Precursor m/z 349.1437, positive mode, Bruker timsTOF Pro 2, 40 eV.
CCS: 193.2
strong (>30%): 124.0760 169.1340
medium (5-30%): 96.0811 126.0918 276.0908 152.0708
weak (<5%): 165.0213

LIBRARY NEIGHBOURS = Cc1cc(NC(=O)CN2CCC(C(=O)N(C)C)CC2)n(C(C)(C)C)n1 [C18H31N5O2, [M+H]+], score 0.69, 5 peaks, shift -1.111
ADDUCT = [M+H]+
FORMULA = C17H21ClN4O2
FRAGMENTS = 276.0908 C14H15ClN3O+; 169.1340 C9H17N2O+; 126.0918 C7H12NO+; 124.0760 C7H10NO+; 96.0811 C6H10N+
SMILES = CN(C)C(=O)C1CCCN(CC(=O)Nc2ccc(C#N)c(Cl)c2)C1
